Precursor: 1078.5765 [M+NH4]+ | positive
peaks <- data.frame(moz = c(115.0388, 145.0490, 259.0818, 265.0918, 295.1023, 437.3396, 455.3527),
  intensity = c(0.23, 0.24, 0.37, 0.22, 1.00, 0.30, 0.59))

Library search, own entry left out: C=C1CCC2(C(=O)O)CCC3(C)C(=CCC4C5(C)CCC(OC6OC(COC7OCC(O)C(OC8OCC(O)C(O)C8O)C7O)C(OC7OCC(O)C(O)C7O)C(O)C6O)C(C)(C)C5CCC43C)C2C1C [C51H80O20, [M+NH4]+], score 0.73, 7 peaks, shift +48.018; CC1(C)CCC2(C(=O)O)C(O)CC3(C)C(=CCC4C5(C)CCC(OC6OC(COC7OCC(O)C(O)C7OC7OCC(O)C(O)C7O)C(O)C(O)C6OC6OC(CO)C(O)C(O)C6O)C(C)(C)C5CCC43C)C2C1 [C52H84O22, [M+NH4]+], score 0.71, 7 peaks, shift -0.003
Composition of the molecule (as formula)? C52H84O22
Formula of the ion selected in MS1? C52H88NO22+
Q: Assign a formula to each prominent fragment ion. 455.3527 C30H47O3+; 437.3396 C30H45O2+; 295.1023 C11H19O9+; 259.0818 C11H15O7+; 145.0490 C6H9O4+
Into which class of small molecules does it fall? Lipids and lipid-like molecules > Prenol lipids
Groups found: aldehyde, alcohol, glycoside
Putative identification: Ardisiacrispin A
Structure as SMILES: CC1(C=O)CCC23COC4(CCC5C6(C)CCC(OC7OCC(OC8OC(CO)C(O)C(O)C8OC8OCC(O)C(O)C8O)C(O)C7OC7OC(CO)C(O)C(O)C7O)C(C)(C)C6CCC5(C)C4(C)CC2O)C3C1
Family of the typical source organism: Primulaceae
Which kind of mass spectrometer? Orbitrap ID-X
CE: NCE 20
